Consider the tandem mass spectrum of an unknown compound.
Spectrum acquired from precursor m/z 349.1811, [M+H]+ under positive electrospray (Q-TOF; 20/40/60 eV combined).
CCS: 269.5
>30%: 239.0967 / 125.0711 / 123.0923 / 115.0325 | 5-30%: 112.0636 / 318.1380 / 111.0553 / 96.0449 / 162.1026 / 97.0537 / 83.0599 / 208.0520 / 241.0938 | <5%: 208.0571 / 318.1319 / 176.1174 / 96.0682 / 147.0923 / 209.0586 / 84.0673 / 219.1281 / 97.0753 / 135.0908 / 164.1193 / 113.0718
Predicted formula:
C16H24N6OS
Molecular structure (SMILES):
CCc1nnc(CNC2CC(=O)N(C)C2c2c(C)nn(C)c2C)s1
